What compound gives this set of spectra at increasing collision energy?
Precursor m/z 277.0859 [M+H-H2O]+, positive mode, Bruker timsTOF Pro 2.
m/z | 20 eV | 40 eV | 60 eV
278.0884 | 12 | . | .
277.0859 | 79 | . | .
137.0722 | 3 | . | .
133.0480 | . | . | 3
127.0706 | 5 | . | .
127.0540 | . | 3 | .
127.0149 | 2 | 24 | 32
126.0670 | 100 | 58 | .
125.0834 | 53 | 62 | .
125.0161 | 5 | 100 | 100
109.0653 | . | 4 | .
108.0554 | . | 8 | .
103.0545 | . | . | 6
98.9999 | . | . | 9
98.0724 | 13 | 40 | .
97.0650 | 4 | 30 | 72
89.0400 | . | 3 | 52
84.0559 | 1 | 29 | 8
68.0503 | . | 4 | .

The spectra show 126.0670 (C5H8N3O+) as the strongest signal at low energy, with 125.0161 (C7H6Cl+) taking its place at high energy.
1. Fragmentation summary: 126.0670 C5H8N3O+, 125.0834 C5H9N4+, 125.0161 C7H6Cl+, 98.0724 C4H8N3+, 84.0559 C3H6N3+
2. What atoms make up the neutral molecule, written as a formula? C13H15ClN4O2
3. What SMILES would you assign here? Cc1nc(C(CO)NC(=O)Cc2ccc(Cl)cc2)n[nH]1
